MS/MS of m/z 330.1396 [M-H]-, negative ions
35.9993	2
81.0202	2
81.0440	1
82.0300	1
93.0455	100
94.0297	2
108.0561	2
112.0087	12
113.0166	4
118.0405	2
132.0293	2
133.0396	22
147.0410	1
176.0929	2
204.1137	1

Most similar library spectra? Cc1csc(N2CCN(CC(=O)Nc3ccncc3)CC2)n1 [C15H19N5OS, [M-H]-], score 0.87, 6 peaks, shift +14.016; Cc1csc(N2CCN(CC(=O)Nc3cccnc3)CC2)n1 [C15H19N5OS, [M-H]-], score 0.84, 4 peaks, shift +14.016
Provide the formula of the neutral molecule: C16H21N5OS
RDB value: 9
SMILES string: C1(C)CN(CC(=O)Nc2cccnc2)CCN1c1nc(C)cs1
MS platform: Bruker timsTOF Pro 2
Collision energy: 60 eV
CCS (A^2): 188.5
